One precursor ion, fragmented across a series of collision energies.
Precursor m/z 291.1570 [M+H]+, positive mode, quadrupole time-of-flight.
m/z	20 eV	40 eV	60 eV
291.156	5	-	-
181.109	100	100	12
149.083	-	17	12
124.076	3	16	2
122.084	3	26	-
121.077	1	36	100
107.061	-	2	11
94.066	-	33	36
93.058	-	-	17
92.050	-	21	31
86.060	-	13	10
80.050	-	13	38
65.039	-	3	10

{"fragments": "181.109 C8H13N4O+; 149.083 C7H9N4+; 107.061 C6H7N2+; 94.066 C6H8N+; 93.058 C6H7N+; 92.050 C6H6N+; 86.060 C4H8NO+; 80.050 C5H6N+", "formula": "C13H18N6O2", "smiles": "COC1CN(Cc2nc(C3CC3)no2)CC1c1c[nH]nn1"}
